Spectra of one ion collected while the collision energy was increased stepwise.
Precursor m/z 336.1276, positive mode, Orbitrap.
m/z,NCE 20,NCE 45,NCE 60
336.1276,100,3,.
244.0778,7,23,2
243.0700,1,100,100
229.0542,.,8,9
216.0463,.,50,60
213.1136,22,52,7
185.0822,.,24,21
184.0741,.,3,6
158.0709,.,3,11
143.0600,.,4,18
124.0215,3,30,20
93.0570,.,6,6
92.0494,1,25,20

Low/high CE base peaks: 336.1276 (C18H18N5S+) / 243.0700 (C12H11N4S+).
Question: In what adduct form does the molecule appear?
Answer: [M+H]+
Question: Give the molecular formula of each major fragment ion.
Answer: 244.0778 C12H12N4S+, 243.0700 C12H11N4S+, 216.0463 C10H8N4S+, 213.1136 C12H13N4+, 185.0822 C10H9N4+, 124.0215 C6H6NS+, 92.0494 C6H6N+
Question: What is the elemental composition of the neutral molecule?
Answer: C18H17N5S
Question: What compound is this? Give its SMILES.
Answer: CCn1c(SCc2cccnc2)nnc1-c1c[nH]c2ccccc12
